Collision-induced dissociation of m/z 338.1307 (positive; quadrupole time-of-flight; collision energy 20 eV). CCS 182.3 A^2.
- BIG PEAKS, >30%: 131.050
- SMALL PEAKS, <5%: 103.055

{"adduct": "[M+H]+", "candidate_formulas": "C19H16FN3O2 (+2.3 ppm), C11H23N5O3S2 (-2.4 ppm), C11H15N9O4 (-3.8 ppm), C11H21ClFN7S (-5.2 ppm); 63 CHNOPSFCl formulas within 10 ppm", "formula": "C19H16FN3O2", "smiles": "C=Cc1ccc(C(=O)NC(C)c2nc(-c3cccc(F)c3)no2)cc1", "name": "4-ethenyl-N-{1-[3-(3-fluorophenyl)-1,2,4-oxadiazol-5-yl]ethyl}benzamide"}
